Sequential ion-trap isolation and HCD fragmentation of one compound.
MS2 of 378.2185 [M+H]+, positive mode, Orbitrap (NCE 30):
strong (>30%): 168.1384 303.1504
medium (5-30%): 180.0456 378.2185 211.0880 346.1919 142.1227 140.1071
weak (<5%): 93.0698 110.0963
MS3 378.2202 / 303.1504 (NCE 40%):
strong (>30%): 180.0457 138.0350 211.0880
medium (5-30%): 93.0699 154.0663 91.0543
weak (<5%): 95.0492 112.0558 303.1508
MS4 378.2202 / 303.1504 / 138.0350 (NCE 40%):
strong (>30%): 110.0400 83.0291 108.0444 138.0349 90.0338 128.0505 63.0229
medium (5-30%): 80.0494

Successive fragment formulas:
C20H29FN3O3+, minus C3H9NO gives C17H20FN2O2+, minus C10H15NO gives C7H5FNO+
{"formula": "C20H28FN3O3", "smiles": "C(=O)(c1ccc(NC(C)=O)c(F)c1)N(C)C1CC2CCC(C1)N2CCOC"}
